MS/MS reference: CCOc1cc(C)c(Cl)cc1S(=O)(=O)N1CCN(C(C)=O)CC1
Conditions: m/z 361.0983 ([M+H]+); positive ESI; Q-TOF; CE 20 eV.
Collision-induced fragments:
S [over 30%] | 319.088 [C13H20ClN2O3S+]
M [5 to 30%] | 361.098 [C15H22ClN2O4S+]	188.978 [C7H6ClO2S+]	149.039
W [up to 5%] | 85.076 [C4H9N2+]
Ion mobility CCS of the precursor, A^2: 182.1
